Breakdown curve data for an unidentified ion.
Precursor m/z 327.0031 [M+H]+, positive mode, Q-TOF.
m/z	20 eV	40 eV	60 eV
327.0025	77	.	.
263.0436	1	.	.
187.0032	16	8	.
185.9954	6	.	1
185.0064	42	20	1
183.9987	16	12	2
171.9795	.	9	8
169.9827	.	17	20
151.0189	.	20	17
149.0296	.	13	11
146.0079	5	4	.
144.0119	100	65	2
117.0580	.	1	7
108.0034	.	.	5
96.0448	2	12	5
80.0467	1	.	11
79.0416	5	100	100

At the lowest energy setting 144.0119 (C5H6NO2S+) is the base peak; at the highest, 79.0416 (C5H5N+) is.
Formula: C13H11ClN2O2S2
Name: 6-chloro-4-(pyridine-3-sulfonyl)-3,4-dihydro-2H-1,4-benzothiazine
Smiles: O=S(=O)(c1cccnc1)N1CCSc2ccc(Cl)cc21
